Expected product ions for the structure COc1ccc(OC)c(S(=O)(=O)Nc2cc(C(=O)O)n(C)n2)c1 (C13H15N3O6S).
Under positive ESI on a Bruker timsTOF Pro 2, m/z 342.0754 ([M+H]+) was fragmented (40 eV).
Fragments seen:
141.054 100
77.039 84 C6H5+
107.050 73 C7H7O+
109.066 57 C7H9O+
124.051 36 C5H6N3O+
92.027 36
94.042 27
125.060 25 C7H9O2+
79.055 18 C6H7+
140.047 14 C5H6N3O2+
96.056 10 C4H6N3+
138.068 10
123.045 10 C7H7O2+
81.071 9 C6H9+
135.056 8
153.055 8
105.034 7 C7H5O+
137.061 6 C8H9O2+
122.037 3
110.037 3
Collision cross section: 176.3
